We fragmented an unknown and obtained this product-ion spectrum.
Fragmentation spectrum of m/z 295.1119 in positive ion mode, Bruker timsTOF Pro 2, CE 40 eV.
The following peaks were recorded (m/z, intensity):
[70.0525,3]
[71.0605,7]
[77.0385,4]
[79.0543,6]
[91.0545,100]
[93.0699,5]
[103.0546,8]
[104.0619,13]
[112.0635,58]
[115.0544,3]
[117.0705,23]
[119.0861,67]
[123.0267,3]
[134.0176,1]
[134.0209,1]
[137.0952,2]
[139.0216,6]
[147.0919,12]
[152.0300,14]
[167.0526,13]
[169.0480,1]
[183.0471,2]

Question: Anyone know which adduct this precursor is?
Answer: [M+H]+
Question: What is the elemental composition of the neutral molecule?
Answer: C14H18N2O3S
Question: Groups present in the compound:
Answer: sulfone; benzene ring
Question: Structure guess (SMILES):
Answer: O=S(=O)(Cc1nc(CC)no1)c1ccc(C(C)C)cc1
Question: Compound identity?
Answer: 3-ethyl-5-{[4-(propan-2-yl)benzenesulfonyl]methyl}-1,2,4-oxadiazole
